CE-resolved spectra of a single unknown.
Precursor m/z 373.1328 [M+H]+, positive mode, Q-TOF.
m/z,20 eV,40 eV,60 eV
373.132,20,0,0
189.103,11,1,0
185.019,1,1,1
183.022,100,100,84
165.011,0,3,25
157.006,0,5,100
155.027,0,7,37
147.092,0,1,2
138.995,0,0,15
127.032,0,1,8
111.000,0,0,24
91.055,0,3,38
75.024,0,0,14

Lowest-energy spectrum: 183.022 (C9H8ClO2+) on top. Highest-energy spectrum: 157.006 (C7H6ClO2+) on top.
Predicted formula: C20H21ClN2O3. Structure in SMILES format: CC(=O)Nc1cccc2c1CCN(Cc1cc(Cl)c3c(c1)OCCO3)C2.
